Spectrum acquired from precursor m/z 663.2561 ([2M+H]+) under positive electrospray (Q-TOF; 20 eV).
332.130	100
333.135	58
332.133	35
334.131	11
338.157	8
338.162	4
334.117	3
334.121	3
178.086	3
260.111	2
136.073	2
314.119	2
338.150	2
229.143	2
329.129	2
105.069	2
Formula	C18H21NO3S
Smiles	COc1ccccc1NC(=O)C(C)S(=O)Cc1cccc(C)c1
